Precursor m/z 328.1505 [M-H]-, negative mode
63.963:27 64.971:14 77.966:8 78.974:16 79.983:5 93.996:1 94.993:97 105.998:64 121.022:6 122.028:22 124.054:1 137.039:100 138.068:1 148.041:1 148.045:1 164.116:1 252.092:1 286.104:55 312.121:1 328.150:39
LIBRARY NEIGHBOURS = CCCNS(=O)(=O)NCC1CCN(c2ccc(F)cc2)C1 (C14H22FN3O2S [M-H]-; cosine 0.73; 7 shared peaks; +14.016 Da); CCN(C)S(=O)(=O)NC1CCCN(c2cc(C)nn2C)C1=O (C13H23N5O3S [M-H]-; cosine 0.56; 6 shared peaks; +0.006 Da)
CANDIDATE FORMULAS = C15H24FN3O2S (+1.4 ppm), C18H23N3OS (+4.8 ppm), C12H23ClF3N5 (-5.0 ppm), C12H28FN3O2S2 (-8.9 ppm), C11H20FN9S (+9.5 ppm); 39 CHNOPSFCl formulas within 10 ppm
FORMULA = C15H24FN3O2S
FRAGMENTS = 286.104 C12H17FN3O2S-, 137.039 C3H9N2O2S-, 122.028 C3H8NO2S-, 105.998 C2H4NO2S-, 63.963 O2S-
GROUPS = aniline nitrogen; sulfonamide; benzene ring; piperidine; aryl fluoride
SMILES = Cc1cc(F)ccc1N1CCCC(NS(=O)(=O)NC(C)C)C1
INSTRUMENT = Bruker timsTOF Pro 2
COLLISION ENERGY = 40 eV
CCS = 178.3
